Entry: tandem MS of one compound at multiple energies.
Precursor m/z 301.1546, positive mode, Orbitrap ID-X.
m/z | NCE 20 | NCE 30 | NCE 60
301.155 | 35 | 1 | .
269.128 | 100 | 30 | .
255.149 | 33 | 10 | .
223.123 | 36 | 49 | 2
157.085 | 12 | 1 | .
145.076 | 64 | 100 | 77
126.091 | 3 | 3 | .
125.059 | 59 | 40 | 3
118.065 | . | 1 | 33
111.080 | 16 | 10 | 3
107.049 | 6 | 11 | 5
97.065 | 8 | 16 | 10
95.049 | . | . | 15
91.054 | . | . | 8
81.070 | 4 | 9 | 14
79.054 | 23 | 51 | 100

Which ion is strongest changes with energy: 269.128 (C16H17N2O2+) at the low end, 79.054 (C6H7+) at the high end.
adduct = [M+H]+
fragments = 269.128 C16H17N2O2+, 255.149 C16H19N2O+, 223.123 C15H15N2+, 157.085 C8H13O3+, 145.076 C9H9N2+, 125.059 C7H9O2+, 111.080 C7H11O+, 107.049 C7H7O+
formula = C17H20N2O3
smiles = COC1CCC(C(=O)O)(n2cc(-c3ccccc3)cn2)CC1
